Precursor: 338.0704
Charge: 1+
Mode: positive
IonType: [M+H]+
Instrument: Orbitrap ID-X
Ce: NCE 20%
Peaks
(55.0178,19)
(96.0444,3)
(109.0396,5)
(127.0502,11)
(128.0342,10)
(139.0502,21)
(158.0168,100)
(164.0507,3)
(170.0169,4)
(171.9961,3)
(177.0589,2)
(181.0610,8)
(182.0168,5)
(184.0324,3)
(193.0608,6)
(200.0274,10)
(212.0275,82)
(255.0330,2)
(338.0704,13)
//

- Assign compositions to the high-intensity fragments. 212.0275 C10H8ClFNO+; 200.0274 C9H8ClFNO+; 193.0608 C9H9N2O3+; 181.0610 C8H9N2O3+; 158.0168 C7H6ClFN+; 139.0502 C6H7N2O2+; 127.0502 C5H7N2O2+; 55.0178 C3H3O+
- What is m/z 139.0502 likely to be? C6H7N2O2+
- Going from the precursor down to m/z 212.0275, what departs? C5H6N2O2
- What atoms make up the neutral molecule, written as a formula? C15H13ClFN3O3
- Calc. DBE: 10
- What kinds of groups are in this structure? amide, benzene ring, aryl fluoride, aryl chloride
- Best-matching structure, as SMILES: Cc1cc(C(=O)N2CC(C(=O)Nc3ccc(F)c(Cl)c3)C2)no1
